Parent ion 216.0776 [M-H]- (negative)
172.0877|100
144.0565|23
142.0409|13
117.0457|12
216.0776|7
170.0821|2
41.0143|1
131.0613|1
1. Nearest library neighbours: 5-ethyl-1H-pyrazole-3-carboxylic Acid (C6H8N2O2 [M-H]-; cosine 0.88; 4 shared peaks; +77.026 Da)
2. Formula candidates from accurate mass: C11H11N3O2 (-1.2 ppm), C8H15ClF3N (+1.7 ppm), C6H12ClN7 (+2.8 ppm), C6H11F4N3O (+4.8 ppm)
3. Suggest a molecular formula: C11H11N3O2
4. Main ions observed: 172.0877 C10H10N3-; 144.0565 C8H6N3-; 142.0409 C8H4N3-
5. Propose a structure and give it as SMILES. CCNc1ncnc2cc(C(=O)O)ccc12
6. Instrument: Orbitrap ID-X, MSn scans merged into one pseudo-MS2
7. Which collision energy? merged NCE 20/30/40/60
